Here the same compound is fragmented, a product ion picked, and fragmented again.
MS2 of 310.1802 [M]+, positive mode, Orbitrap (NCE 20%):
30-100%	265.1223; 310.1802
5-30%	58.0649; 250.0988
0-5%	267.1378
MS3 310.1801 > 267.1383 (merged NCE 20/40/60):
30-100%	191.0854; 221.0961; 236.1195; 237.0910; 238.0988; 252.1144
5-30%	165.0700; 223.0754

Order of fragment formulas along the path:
C20H24NO2+ -(C2H5N)-> C18H19O2+
- Molecular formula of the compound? C20H24NO2+
- Chemical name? N-Methylnuciferine
- Proposed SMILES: COc1cc2c3c(c1OC)-c1ccccc1CC3[N+](C)(C)CC2
